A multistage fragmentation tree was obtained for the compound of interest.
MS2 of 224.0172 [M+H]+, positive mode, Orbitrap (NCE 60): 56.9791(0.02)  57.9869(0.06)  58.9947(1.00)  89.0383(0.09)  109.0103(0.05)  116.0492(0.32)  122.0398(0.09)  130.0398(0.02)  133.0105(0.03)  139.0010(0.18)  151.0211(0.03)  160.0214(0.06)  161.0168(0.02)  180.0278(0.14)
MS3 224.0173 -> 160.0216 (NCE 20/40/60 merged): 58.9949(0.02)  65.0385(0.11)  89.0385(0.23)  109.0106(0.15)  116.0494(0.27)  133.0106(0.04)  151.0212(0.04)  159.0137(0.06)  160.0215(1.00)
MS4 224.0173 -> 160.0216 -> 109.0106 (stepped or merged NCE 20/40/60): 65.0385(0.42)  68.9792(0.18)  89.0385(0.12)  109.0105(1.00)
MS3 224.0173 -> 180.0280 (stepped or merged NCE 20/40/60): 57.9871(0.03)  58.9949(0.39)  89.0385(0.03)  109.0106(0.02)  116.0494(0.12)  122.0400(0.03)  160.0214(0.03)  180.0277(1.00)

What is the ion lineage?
C10H7FNO2S+ -(CHFO2)-> C9H6NS+ -(C3HN)-> C6H5S+
C10H7FNO2S+ -(CO2)-> C9H7FNS+
- State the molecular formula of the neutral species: C10H6FNO2S
- Assigned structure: O=C(O)c1cnc(-c2ccccc2F)s1
